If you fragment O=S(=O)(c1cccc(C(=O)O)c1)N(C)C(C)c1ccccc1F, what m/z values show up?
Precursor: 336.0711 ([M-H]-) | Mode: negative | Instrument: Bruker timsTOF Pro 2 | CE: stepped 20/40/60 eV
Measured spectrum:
strong, > 30 %: 170.0280 [C7H8NO2S-]	216.0503 [C9H11FNO2S-]	292.0820 [C15H15FNO2S-]	336.0722 [C16H15FNO4S-]. medium, 5–30 %: 64.9708 [HO2S-]	93.9970 [CH4NO2S-]	95.0306 [C6H4F-]. weak, ≤ 5 %: 63.9634 [O2S-]	139.9934 [C6H4O2S-]	141.0009 [C6H5O2S-].
CCS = 173.6
